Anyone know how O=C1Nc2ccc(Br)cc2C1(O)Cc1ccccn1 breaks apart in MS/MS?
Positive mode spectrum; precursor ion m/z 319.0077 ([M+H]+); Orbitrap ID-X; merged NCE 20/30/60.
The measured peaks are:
-----
78.0334=3 "C5H4N+"
93.0570=9 "C6H7N+"
96.0439=10
110.0597=3
193.0756=5 "C13H9N2+"
194.0835=31 "C13H10N2+"
204.0677=11 "C14H8N2+"
221.0706=9 "C14H9N2O+"
222.0785=4 "C14H10N2O+"
282.9862=36 "C14H8BrN2+"
300.9970=100 "C14H10BrN2O+"
319.0074=20 "C14H12BrN2O2+"
-----
